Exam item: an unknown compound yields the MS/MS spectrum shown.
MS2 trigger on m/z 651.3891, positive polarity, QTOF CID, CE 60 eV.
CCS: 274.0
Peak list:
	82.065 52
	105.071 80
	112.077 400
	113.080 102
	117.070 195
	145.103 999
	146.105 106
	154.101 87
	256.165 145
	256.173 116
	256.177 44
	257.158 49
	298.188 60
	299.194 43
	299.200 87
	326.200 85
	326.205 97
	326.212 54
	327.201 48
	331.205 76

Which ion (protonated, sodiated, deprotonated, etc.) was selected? [2M+H]+. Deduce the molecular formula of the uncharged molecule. C18H23N5O. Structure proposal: CC1(c2ccccc2)CCCN1C(=O)C1CCc2nnnn2CC1.
